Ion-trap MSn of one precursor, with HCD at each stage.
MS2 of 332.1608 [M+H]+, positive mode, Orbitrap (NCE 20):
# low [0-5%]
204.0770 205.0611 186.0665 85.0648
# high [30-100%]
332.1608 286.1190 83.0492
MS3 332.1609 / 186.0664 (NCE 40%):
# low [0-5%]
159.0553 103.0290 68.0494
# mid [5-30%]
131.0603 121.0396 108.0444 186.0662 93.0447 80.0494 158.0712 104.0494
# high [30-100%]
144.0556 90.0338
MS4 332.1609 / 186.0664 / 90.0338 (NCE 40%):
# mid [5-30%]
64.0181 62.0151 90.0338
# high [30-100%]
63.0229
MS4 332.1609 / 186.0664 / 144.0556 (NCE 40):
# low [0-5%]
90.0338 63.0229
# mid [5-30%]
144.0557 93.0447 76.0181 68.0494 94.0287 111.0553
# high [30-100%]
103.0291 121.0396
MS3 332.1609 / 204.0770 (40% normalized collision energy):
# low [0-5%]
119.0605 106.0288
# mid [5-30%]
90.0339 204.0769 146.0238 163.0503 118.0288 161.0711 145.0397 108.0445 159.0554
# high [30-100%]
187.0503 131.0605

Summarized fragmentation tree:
C17H22N3O4+, minus C7H14O3 gives C10H8N3O+, minus C4H4N2O gives C6H4N+
C17H22N3O4+, minus C7H14O3 gives C10H8N3O+, minus C2H2O gives C8H6N3+
C17H22N3O4+, minus C7H12O2 gives C10H10N3O2+
Q: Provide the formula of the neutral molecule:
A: C17H21N3O4
Q: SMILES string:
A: CCOC1COCCC1NC(=O)c1cccn2c(=O)cc(C)nc12
